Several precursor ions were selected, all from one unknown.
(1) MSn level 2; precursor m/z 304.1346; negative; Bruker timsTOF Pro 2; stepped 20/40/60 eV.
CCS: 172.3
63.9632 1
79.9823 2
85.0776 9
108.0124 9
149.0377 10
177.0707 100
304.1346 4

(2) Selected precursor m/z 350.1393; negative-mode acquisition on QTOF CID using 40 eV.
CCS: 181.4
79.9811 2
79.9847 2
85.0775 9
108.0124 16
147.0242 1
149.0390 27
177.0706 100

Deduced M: 305.1419 from 304.1346 as [M-H]-; 305.1411 from 350.1393 as [M+HCOO]-.
Formula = C12H23N3O4S
Fragments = from the [M+HCOO]- precursor, 177.0706 C6H13N2O2S-, 149.0390 C4H9N2O2S-, 108.0124 C2H6NO2S-, 85.0775 C4H9N2-
Smiles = CCS(=O)(=O)N1CCN(C(=O)NC2CCOCC2)CC1
